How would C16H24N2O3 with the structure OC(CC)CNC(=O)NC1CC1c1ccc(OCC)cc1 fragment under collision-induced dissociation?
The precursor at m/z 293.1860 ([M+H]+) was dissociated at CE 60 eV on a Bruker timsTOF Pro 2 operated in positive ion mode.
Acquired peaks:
|M/Z|RA [%]|annotation|
|-----|-----|-----|
|72.0813|2.5|C4H10N+|
|77.0387|50.3|C6H5+|
|79.0546|43.0|C6H7+|
|91.0551|10.4|C7H7+|
|95.0500|3.6|C6H7O+|
|103.0548|35.0|C8H7+|
|105.0707|100.0|C8H9+|
|106.0650|3.3||
|107.0500|77.3|C7H7O+|
|115.0548|23.8|C9H7+|
|117.0602|2.6||
|120.0811|6.9|C8H10N+|
|121.0639|2.8|C8H9O+|
|131.0496|9.8|C9H7O+|
|132.0563|5.7|C9H8O+|
|132.0822|3.6|C9H10N+|
|133.0651|29.3|C9H9O+|
|134.0607|24.1|C8H8NO+|
|149.0842|2.3|C9H11NO+|
|150.0901|5.6|C9H12NO+|
Ion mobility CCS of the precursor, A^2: 176.2
